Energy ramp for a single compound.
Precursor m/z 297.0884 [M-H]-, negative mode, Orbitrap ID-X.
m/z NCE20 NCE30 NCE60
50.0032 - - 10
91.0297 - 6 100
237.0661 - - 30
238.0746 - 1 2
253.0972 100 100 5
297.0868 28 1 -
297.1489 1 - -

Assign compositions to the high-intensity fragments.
253.0972 C15H13N2O2-, 237.0661 C14H9N2O2-
Give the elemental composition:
C16H14N2O4
Assigned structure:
CC(C)c1ccc2oc3nc(N)c(C(=O)O)cc3c(=O)c2c1
Which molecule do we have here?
amlexanox
